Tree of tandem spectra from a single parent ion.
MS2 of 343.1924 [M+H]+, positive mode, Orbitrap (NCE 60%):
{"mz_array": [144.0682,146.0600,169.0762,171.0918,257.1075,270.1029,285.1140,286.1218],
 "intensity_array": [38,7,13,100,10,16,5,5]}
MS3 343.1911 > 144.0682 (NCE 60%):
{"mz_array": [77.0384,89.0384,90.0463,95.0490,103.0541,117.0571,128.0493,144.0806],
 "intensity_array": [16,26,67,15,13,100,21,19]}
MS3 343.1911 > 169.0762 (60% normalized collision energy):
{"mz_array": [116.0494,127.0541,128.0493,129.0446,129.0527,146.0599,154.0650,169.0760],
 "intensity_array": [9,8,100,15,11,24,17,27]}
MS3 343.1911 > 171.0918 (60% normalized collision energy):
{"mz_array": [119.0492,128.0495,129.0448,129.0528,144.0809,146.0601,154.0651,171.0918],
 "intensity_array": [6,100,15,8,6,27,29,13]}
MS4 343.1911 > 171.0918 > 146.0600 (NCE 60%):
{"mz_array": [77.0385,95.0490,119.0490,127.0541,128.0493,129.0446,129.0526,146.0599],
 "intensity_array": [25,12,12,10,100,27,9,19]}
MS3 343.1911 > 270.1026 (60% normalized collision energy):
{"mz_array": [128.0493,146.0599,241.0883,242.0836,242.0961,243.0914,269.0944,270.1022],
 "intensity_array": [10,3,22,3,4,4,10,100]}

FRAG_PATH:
C22H23N4+ -(C13H15N2)-> C9H8N2+
C22H23N4+ -(C11H14N2)-> C11H9N2+
C22H23N4+ -(C11H12N2)-> C11H11N2+
C22H23N4+ -(C4H11N)-> C18H12N3+
FORMULA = C22H22N4
SMILES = CCn1c(=NN=c2ccc3ccccc3n2CC)ccc2ccccc21
